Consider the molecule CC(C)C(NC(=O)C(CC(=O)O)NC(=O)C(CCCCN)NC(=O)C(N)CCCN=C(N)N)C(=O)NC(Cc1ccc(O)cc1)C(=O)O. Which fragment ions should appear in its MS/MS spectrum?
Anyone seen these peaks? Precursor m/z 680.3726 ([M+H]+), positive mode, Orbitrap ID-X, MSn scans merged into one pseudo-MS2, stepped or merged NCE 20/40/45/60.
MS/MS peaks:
- LARGE (> 30 %): 70.0649	84.0805	112.0867	129.1020	157.1083	191.1178	268.1768
- MEDIUM (5–30 %): 56.0494	60.0553	72.0804	97.0758	140.0817	163.0864	163.1228	208.1447	311.2203
